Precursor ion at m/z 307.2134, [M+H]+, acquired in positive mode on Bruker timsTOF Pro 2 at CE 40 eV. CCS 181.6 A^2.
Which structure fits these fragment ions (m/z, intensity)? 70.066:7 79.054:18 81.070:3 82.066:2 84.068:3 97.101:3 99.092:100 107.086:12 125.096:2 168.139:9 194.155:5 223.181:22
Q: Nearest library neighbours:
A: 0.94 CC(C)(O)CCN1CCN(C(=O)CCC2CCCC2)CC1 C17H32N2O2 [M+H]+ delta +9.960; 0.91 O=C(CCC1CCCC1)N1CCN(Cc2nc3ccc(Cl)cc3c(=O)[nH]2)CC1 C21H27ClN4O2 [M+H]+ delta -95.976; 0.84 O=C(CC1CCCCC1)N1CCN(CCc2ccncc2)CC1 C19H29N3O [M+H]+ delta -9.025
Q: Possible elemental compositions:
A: C9H26N10S (-0.5 ppm), C16H26N4O2 (+1.8 ppm), C13H27FN4O3 (-1.9 ppm), C9H23FN10O (+6.8 ppm); 11 CHNOPSFCl formulas within 10 ppm
Q: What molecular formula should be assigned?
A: C16H26N4O2
Q: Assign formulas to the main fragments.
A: 223.181 C13H23N2O+; 194.155 C12H20NO+; 168.139 C10H18NO+; 107.086 C8H11+; 99.092 C5H11N2+; 84.068 C4H8N2+; 79.054 C6H7+; 70.066 C4H8N+
Q: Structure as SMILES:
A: Cc1nnc(CN2CCN(C(=O)CCC3CCCC3)CC2)o1
